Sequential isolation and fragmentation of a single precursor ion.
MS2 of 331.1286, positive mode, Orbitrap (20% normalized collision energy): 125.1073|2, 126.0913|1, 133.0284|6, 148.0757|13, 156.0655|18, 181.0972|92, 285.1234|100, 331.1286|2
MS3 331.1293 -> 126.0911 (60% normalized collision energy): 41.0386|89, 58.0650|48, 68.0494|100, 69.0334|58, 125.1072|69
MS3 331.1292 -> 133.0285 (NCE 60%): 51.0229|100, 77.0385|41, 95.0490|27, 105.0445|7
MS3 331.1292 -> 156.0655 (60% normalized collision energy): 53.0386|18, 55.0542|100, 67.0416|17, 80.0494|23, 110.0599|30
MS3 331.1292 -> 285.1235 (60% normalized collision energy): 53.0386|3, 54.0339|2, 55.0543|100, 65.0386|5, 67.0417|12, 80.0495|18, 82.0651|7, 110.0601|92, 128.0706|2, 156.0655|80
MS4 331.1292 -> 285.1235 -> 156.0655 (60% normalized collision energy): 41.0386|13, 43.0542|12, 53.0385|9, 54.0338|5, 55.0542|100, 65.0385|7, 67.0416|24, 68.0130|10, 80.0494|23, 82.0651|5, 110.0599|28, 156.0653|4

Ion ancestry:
C17H19N2O5+ -(C9H14N2O3)-> C8H5O2+
C17H19N2O5+ -(CH2O2)-> C16H17N2O3+
- Give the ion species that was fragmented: [M+H]+
- Provide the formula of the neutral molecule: C17H18N2O5
- Give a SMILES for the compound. CCCc1nc(C(=O)N2CCOc3ccccc3C2C(=O)O)co1
